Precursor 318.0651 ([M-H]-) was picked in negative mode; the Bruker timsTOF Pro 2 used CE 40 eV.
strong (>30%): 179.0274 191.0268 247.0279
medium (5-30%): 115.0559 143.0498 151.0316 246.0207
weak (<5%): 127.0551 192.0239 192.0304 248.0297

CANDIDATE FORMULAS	C15H14ClN3O3 (0.0 ppm), C14H6FN9 (-2.0 ppm), C12H15ClFN3O4 (-3.6 ppm); 68 CHNOPSFCl formulas within 10 ppm
FORMULA	C15H14ClN3O3
FRAGMENTS	191.0268 C11H8ClO-, 179.0274 C10H8ClO-, 151.0316 C9H8Cl-, 143.0498 C10H7O-, 115.0559 C9H7-
SMILES	CCc1nonc1NC(=O)c1oc2cc(C)c(Cl)cc2c1C
